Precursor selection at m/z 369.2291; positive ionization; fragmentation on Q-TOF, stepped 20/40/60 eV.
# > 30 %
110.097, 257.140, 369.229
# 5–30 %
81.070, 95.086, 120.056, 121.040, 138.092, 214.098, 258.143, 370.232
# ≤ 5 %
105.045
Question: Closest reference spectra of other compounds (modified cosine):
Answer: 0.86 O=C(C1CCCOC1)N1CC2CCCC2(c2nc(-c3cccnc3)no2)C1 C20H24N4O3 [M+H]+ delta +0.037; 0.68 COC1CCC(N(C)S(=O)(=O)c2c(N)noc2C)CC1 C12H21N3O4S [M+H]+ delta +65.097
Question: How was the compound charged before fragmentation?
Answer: [M+H]+
Question: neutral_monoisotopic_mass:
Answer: 368.2212
Question: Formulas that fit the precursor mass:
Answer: C18H29FN4O3 (-1.5 ppm), C21H28N4O2 (+1.6 ppm), C16H29ClN8 (+3.9 ppm); 41 CHNOPSFCl formulas within 10 ppm
Question: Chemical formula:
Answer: C21H28N4O2
Question: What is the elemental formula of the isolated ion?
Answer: C21H29N4O2+
Question: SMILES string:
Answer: CC(C)C(C)CC(=O)N1CC2CCCC2(c2nc(-c3cccnc3)no2)C1
